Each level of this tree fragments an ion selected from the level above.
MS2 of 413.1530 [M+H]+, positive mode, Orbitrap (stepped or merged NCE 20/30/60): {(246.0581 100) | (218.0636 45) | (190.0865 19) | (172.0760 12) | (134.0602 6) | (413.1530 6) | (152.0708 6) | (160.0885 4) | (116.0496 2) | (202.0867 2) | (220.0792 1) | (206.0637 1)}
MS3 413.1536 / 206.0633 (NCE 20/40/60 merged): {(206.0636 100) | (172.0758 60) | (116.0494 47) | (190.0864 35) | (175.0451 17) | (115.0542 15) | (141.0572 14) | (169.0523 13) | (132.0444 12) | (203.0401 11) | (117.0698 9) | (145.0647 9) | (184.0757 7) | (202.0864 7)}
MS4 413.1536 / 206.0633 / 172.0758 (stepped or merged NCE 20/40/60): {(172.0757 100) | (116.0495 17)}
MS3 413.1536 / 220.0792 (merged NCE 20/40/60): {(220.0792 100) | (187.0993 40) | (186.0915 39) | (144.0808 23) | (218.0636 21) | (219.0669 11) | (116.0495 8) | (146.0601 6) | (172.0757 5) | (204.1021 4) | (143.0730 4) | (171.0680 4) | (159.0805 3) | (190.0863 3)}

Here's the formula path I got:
C22H25N2O4S+, minus C11H13NO3 gives C11H12NOS+, minus H2S gives C11H10NO+
C22H25N2O4S+, minus C10H11NO3 gives C12H14NOS+
- Neutral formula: C22H24N2O4S
- Please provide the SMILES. Cc1cc(SCC(=O)c2[nH]c(C)c(C(=O)OCC)c2C)nc2cc(OC)ccc12
